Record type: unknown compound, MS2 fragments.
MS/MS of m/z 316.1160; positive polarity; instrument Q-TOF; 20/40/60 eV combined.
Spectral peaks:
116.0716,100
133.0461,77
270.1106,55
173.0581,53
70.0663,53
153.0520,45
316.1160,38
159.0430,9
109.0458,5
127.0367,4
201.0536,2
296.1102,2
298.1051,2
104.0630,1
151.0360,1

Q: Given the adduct [M+H]+, what is the neutral mass? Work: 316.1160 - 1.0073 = 315.1087 Da.
Filtering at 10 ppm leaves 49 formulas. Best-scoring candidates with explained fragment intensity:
C15H16F3NO3 +1.6 ppm, 100%
C13H13N7O3 +2.3 ppm, 98%
C9H17F3N5O2P +4.8 ppm, 89%
C8H19FN5O5P -6.5 ppm, 98%
C15H16F3NO3 and C13H13N7O3 explain the fragments about equally well. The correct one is C15H16F3NO3 (+1.6 ppm, RDBE 7).
Subformula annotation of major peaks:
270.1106 C14H15F3NO+, loss of formic acid (or H2O + CO) (CH2O2)
173.0581 C9H8F3+, loss of C6H9NO3
116.0716 C5H10NO2+, loss of C10H7F3O
70.0663 C4H8N+, loss of C11H9F3O3; pyrrolinium (proline/pyrrolidine immonium)
Pretty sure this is O=C(O)C1CCCN1C(=O)CCc1ccc(C(F)(F)F)cc1 - formula checks out as C15H16F3NO3.
